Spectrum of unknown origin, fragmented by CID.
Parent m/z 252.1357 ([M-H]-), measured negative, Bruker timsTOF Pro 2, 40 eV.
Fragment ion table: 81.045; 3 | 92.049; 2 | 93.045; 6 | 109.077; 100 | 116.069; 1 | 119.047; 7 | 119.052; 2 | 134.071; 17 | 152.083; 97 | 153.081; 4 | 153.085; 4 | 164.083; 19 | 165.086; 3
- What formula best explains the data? C12H19N3O3
- Inferred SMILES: CC(C)c1cc(C(=O)NCC(C)(C)C(=O)O)n[nH]1
